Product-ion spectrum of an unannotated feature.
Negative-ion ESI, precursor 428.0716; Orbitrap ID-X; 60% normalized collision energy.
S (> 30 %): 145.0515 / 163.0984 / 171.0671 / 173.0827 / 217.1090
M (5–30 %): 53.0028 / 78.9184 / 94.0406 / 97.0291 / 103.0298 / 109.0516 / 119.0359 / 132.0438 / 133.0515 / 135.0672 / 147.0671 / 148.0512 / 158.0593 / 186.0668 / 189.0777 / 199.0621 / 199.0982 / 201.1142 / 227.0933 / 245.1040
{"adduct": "[M-H]-", "formula": "C19H20BrN5O2", "groups": "amide, lactam, benzene ring, pyrrolidine, pyrimidine, aryl bromide", "smiles": "C1C(C(=O)Nc2cncnc2N2CCCC2)CC(=O)N1c1cccc(Br)c1"}
